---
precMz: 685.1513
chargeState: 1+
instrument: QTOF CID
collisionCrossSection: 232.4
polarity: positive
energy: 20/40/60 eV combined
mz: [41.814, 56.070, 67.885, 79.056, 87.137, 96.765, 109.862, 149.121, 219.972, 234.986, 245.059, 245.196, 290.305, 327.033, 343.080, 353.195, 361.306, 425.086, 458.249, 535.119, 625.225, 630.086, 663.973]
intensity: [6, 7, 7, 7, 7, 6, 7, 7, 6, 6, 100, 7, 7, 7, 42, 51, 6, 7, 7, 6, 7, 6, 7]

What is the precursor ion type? [2M+H]+
Which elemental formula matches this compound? C14H18N2O4S2
Rings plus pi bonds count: 7
Best-matching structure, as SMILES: o1c(CNS(C)(=O)=O)ccc1C(=O)N(C)Cc1sccc1C
